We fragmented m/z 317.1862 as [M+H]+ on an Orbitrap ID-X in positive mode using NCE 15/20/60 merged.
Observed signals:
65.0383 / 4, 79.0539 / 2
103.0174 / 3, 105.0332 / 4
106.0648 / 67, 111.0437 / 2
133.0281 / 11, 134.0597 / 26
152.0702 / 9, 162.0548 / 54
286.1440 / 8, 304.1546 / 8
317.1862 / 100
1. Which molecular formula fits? C18H24N2O3
2. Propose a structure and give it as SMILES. CNC(=O)c1cccc(C(=O)N2CCC(C3CCOCC3)C2)c1
